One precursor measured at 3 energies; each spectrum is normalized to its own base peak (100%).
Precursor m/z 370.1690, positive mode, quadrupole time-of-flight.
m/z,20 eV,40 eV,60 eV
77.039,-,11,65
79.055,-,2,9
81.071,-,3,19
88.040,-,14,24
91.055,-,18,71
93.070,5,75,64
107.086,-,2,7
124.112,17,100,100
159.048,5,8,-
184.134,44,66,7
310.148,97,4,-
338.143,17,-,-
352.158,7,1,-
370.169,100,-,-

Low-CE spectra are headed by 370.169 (C18H28NO5S+); high-CE spectra are headed by 124.112 (C8H14N+).
Precursor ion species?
[M+H]+
Peak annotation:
338.143 C17H24NO4S+, 310.148 C16H24NO3S+, 184.134 C10H18NO2+, 124.112 C8H14N+, 93.070 C7H9+, 91.055 C7H7+, 88.040 C3H6NO2+, 81.071 C6H9+
Formula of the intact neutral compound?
C18H27NO5S
Proposed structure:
O=S1(=O)CCC2(CC1)CC2C(=O)N1C(C(=O)OC)CC2CCCCC21
Compound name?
methyl 1-{6,6-dioxo-6lambda6-thiaspiro[2.5]octane-1-carbonyl}-octahydro-1H-indole-2-carboxylate
